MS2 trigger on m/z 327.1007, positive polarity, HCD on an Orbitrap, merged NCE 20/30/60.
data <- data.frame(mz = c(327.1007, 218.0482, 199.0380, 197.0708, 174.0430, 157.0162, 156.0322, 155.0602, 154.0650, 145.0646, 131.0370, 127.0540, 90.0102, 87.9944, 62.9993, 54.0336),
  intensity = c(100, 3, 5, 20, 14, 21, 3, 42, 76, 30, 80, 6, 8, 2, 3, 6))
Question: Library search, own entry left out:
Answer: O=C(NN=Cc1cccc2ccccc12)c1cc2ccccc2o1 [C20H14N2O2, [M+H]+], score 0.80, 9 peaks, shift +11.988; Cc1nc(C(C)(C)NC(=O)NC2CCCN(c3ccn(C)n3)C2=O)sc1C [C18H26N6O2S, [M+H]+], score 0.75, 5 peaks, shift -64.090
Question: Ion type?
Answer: [M+H]+
Question: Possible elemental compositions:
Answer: C12H20F2N2O2S2 (0.0 ppm), C17H15ClN4O (0.0 ppm), C12H12F2N6O3 (-1.4 ppm), C16H19ClO5 (+4.1 ppm); 38 CHNOPSFCl formulas within 5 ppm
Question: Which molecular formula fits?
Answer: C17H15ClN4O
Question: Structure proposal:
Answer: Cc1nn(C)c(C(=O)NN=Cc2cccc3ccccc23)c1Cl
